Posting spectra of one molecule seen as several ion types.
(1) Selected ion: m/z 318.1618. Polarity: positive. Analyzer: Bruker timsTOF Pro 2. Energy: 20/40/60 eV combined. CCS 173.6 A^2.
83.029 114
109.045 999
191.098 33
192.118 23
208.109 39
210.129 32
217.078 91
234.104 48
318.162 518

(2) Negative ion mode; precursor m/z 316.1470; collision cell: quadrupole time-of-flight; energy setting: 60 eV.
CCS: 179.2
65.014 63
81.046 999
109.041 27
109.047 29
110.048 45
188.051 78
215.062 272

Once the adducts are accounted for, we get 317.1545 from 318.1618 as [M+H]+, 317.1543 from 316.1470 as [M-H]-.
FORMULA: C17H20FN3O2
FRAGMENTS: from the [M+H]+ precursor, 234.104 C12H13FN3O+; 217.078 C12H10FN2O+; 210.129 C12H17FNO+; 208.109 C10H14N3O2+; 109.045 C7H6F+
SMILES: Cc1cc(C(=O)N(Cc2cccc(F)c2)CC2CCCO2)[nH]n1
